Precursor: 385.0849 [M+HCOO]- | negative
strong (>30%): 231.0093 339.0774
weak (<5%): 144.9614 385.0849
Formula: C15H18Cl2N4O
Smiles: N(CCc1ccnn1C)C(=O)NC(C)c1ccc(Cl)c(Cl)c1
Instrument: Bruker timsTOF Pro 2
Collision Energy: stepped 20/40/60 eV
Ccs: 192.8
